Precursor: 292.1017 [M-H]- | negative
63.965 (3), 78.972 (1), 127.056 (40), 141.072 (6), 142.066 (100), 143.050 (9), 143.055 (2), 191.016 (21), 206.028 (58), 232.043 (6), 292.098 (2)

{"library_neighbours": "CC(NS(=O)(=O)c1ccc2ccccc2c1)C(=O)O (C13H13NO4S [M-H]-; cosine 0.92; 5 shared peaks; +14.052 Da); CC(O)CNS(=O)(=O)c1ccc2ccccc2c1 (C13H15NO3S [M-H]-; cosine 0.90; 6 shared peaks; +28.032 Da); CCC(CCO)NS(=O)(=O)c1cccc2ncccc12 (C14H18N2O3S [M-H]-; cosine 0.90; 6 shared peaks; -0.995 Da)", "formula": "C15H19NO3S", "groups": "alcohol; sulfonamide; benzene ring", "smiles": "CC(CO)C(C)NS(=O)(=O)c1cccc2ccccc12", "instrument": "Bruker timsTOF Pro 2", "collision_energy": "40 eV", "ccs": "164.9"}
